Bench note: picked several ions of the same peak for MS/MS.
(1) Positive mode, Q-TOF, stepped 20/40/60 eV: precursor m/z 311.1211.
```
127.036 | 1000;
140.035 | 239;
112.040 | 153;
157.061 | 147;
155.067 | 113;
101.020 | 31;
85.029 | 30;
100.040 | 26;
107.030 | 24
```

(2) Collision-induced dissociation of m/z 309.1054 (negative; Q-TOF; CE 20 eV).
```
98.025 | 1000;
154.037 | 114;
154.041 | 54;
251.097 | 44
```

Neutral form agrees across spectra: 310.1138 from 311.1211 as [M+H]+, 310.1127 from 309.1054 as [M-H]-.
1. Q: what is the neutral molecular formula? C15H16F2N2O3
2. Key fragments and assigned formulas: from the [M+H]+ precursor, 157.061 C6H9N2O3+, 155.067 C9H9F2+, 140.035 C6H6NO3+, 127.036 C7H5F2+
3. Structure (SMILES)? CCC(NC(=O)COc1cc(C)on1)c1cc(F)ccc1F
